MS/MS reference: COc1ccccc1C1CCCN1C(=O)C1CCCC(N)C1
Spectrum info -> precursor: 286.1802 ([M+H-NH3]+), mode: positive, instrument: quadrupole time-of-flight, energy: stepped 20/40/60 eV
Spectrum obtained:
mass: [79.0544,81.0700,91.0545,121.0651,146.0732,161.0965,178.1229,286.1806]
intensity: [87,254,167,108,120,376,175,999]
assignment: ["C6H7+","C6H9+","C7H7+","C8H9O+","C10H10O+","C11H13O+","C11H16NO+","C18H24NO2+"]
Collision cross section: 163.1
